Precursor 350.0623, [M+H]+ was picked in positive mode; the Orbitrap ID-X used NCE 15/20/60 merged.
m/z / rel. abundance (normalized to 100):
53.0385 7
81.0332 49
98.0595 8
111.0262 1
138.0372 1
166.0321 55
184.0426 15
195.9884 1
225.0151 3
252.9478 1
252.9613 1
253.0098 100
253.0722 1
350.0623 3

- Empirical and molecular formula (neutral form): C15H15N3O3S2
- Predicted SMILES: Cc1sc2nc(SCC(=O)NCc3ccco3)[nH]c(=O)c2c1C
